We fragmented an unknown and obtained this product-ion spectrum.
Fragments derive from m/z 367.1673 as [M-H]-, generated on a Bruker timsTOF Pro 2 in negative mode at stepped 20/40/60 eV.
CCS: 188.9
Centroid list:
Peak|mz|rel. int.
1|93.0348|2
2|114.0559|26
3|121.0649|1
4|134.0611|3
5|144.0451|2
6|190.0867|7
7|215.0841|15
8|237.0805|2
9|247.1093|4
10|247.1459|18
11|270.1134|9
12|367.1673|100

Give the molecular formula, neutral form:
C21H24N2O4
Can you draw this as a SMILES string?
COc1cc(C)ccc1CNC(=O)C1CCCN1C(=O)c1ccccc1O
